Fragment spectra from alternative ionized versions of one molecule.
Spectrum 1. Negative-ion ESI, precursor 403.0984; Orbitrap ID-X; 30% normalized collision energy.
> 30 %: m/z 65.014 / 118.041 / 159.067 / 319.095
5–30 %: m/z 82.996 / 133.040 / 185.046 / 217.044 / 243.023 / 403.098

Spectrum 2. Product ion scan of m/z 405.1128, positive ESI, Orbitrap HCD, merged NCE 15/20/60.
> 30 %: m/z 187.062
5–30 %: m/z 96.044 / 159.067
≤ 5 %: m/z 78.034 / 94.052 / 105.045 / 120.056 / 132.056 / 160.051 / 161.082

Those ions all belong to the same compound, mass 404.1057 from 403.0984 as [M-H]-; 404.1055 from 405.1128 as [M+H]+.
Formula	C20H16N6O2S
Fragments	from the [M-H]- precursor, 319.095 C16H11N6O2-; 243.023 C12H7N2O2S-; 217.044 C11H9N2OS-; 82.996 C4H3S-; 65.014 C3HN2-
Smiles	Nc1c(C(=O)Nc2cccc(NC(=O)c3cccs3)c2)cnn1-c1ccccn1
